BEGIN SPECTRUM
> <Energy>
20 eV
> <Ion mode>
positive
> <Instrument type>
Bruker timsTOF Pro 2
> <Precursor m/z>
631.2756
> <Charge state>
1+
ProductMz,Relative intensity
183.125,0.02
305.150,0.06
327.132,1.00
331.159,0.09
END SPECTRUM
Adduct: [2M+Na]+
Formula: C16H20N2O4
Fragments: 327.132 C16H20N2NaO4+
